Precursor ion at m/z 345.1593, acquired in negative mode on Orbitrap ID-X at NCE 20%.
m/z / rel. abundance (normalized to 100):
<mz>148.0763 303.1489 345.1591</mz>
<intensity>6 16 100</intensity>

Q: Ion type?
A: [M-H]-
Q: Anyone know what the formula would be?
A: C22H22N2O2
Q: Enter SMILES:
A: C(C)(=O)Nc1ccc(C)c(C(=O)NC(C)c2cccc3ccccc23)c1
Q: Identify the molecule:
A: PLpro inhibitor
